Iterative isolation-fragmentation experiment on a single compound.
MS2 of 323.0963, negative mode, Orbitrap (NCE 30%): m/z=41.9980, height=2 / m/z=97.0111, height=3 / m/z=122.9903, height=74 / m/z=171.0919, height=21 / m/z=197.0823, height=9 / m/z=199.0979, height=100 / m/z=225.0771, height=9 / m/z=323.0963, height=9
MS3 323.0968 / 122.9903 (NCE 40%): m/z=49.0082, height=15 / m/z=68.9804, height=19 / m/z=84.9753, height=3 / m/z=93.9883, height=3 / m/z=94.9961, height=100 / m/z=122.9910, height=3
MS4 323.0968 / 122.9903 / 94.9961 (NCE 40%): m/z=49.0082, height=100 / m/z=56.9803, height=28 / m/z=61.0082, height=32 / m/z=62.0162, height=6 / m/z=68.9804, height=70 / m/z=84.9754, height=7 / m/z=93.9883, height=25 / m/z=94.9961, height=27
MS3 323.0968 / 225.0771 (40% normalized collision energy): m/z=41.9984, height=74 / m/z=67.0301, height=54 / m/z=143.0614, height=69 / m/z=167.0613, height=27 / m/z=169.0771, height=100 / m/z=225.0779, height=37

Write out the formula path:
C17H15N4OS-, minus C11H12N4 gives C6H3OS-, minus CO gives C5H3S-
C17H15N4OS-, minus C5H6S gives C12H9N4O-
Which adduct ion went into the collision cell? [M-H]-. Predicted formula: C17H16N4OS. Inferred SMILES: CC(=NNC(=O)Cc1cccs1)c1ccc(-n2ccnc2)cc1.
